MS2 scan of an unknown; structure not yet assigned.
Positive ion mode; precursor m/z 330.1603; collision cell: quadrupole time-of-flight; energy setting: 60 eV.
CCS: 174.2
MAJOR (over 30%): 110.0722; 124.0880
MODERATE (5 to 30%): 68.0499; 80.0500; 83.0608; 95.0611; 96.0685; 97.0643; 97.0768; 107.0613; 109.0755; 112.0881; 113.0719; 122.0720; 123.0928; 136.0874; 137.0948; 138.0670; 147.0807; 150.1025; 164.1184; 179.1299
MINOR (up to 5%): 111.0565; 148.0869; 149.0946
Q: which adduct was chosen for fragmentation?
[M+H]+
What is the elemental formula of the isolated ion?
C13H24N5O3S+
Calculated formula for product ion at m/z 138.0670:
C6H8N3O+
The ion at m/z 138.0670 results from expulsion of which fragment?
C7H16N2O2S
Identify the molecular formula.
C13H23N5O3S
Rings/DBs:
5
Suggested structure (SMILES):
CCN(C)S(=O)(=O)NC1CCCN(c2cc(C)nn2C)C1=O
